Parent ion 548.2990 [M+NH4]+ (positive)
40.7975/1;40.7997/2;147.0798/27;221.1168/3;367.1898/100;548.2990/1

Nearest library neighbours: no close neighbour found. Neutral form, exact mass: 530.2668. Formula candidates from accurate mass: C23H39ClF4N4O3 (+0.9 ppm), C33H38O6 (-3.1 ppm), C24H46ClF2N2O2PS (-4.2 ppm), C24H32F2N10O2 (-4.9 ppm); 140 CHNOPSFCl formulas within 5 ppm. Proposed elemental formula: C33H38O6. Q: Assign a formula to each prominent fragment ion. 367.1898 C23H27O4+, 221.1168 C13H17O3+, 147.0798 C10H11O+. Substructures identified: ester; benzene ring. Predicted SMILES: O=C(CCCc1ccccc1)OCC(COC(=O)CCCc1ccccc1)OC(=O)CCCc1ccccc1. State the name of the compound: Glycerol phenylbutyrate. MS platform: Orbitrap ID-X. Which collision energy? NCE 15%.
